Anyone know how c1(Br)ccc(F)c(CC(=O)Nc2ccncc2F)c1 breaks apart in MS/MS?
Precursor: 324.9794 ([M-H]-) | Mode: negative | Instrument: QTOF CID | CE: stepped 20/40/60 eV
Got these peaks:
78.9180	1.00
111.0354	0.02
186.9563	0.36
212.9362	0.03
256.9712	0.04
284.9664	0.60
304.9731	0.49
324.9794	0.10
CCS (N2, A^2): 162.2
